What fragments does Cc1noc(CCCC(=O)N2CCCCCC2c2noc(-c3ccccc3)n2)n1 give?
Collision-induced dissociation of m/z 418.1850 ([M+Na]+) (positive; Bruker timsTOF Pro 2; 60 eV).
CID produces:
70.0649: 9 "C4H8N+"
82.0531: 3 "C4H6N2+"
83.0259: 4 "C3H3N2O+"
85.0761: 5 "C4H9N2+"
96.0430: 3 "C3H7NNaO+"
96.0459: 4 "C5H6NO+"
97.0739: 5
98.0968: 100 "C6H12N+"
119.0841: 3
125.0708: 16 "C6H9N2O+"
153.0670: 45
162.0706: 4
CCS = 194.4
